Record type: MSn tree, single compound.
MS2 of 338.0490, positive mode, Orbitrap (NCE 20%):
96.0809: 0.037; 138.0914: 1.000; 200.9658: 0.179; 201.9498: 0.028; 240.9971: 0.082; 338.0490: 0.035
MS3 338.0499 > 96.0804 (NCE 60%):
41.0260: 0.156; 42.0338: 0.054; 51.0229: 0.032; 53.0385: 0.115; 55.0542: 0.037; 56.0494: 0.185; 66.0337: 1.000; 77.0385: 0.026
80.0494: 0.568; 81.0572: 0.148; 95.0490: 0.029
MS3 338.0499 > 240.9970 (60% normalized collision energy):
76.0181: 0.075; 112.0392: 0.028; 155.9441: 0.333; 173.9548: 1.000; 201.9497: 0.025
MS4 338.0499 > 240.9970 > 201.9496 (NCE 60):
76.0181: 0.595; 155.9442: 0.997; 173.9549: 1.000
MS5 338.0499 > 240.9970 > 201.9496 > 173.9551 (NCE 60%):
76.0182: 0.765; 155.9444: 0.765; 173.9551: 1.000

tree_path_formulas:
C14H17BrN3O2+ -(C8H7BrN2O2)-> C6H10N+
C14H17BrN3O2+ -(C5H7NO)-> C9H10BrN2O+
- Selected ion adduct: [M+H]+
- Which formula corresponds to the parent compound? C14H16BrN3O2
- Predicted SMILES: Cc1noc(C)c1C(C)(C)NC(=O)c1ccc(Br)cn1
